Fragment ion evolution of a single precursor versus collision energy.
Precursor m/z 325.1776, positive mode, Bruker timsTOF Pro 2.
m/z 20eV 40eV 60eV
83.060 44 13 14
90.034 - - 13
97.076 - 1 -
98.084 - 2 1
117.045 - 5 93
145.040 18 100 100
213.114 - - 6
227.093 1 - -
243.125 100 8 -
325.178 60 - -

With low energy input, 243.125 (C13H15N4O+) is the prominent product ion; with high energy input, 145.040 (C8H5N2O+) is.
adduct	[M+H]+
fragments	243.125 C13H15N4O+, 145.040 C8H5N2O+, 117.045 C7H5N2+, 90.034 C6H4N+, 83.060 C4H7N2+
formula	C17H20N6O
smiles	CN1CCN(C(=O)c2ccc3[nH]cnc3c2)CC1c1nccn1C
